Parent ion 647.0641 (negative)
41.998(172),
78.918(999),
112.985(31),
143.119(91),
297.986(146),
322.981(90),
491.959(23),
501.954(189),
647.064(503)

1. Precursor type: [M-H]-
2. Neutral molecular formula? C31H30Br2N4O2
3. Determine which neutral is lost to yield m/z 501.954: C7H15NO2
4. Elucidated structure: c1cc2[nH]c(=O)c(C3=NN(C(=O)CCN(CC)CC)C(c4ccc(Br)cc4)C3)c(-c3ccccc3)c2cc1Br
5. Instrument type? Orbitrap ID-X, MSn scans merged into one pseudo-MS2
6. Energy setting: NCE 20/40/45/60 merged
